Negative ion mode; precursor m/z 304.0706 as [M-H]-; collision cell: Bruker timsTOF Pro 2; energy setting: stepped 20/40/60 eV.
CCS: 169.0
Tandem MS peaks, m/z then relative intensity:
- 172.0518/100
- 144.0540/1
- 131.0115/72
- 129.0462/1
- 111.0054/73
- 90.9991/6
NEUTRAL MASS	305.0776
PRECURSOR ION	C15H9F3N3O-
FRAGMENTS	172.0518 C9H6N3O-, 131.0115 C6H2F3-, 111.0054 C6HF2-
FORMULA	C15H10F3N3O
RDBE	11
SMILES	Fc1ccc(F)c(F)c1C(=O)Nc1cc(C)c2cn[nH]c2c1
